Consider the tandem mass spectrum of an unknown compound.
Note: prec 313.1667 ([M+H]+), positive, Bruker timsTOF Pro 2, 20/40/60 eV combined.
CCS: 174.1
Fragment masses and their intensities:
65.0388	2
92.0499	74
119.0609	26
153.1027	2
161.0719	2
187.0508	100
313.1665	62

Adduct [M+H]+ -> M = 313.1667 - 1.0073 = 312.1594 Da
Mass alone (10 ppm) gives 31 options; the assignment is C17H20N4O2, error +2.6 ppm, RDBE 10.
Explained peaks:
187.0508 C10H7N2O2+, loss of C7H14N2
119.0609 C7H7N2+, loss of C10H14N2O2
92.0499 C6H6N+, loss of C11H15N3O2
Bond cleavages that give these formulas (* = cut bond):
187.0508 *C(=O)c1cnc2cc(C)ccn2c1=O
Solution: 3-{3,9-diazabicyclo[4.2.1]nonane-9-carbonyl}-8-methyl-4H-pyrido[1,2-a]pyrimidin-4-one (C17H20N4O2), SMILES N1(C(=O)c2cnc3cc(C)ccn3c2=O)C2CCNCC1CC2.
